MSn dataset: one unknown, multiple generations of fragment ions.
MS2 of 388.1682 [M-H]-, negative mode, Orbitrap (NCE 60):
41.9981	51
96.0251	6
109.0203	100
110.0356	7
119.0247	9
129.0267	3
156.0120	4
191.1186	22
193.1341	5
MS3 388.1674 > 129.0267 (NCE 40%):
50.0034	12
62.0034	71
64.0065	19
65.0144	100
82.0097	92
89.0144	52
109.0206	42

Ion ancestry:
C17H24F2N3O5- -(C12H21NO5)-> C5H3F2N2-
1. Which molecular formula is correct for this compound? C17H25F2N3O5
2. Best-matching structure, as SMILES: n1(C2OC(CO)C(O)C2(F)F)ccc(NC(=O)C(CCC)CCC)nc1=O
